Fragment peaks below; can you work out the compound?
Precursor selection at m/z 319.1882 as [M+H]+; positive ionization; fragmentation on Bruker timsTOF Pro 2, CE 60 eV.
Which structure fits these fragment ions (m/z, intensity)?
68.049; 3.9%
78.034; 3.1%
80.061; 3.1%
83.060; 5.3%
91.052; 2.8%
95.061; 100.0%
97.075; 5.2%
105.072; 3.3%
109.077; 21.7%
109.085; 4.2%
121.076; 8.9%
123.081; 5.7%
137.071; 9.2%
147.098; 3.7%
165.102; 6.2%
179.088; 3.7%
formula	C15H22N6O2
smiles	Cc1n[nH]cc1CNC(=O)NC1CCCOC1c1cnn(C)c1
